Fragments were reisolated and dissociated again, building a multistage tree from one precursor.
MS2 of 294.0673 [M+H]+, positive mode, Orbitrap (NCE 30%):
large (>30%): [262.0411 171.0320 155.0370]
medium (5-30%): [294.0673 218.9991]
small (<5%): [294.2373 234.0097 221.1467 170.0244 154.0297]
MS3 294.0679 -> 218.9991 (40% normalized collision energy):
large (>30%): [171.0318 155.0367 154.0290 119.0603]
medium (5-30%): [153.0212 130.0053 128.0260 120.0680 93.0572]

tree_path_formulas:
C10H17ClN3O3S+ -(C3H9NO)-> C7H8ClN2O2S+
{"formula": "C10H16ClN3O3S", "smiles": "CCNc1ncc(S(=O)(=O)NCCOC)cc1Cl"}
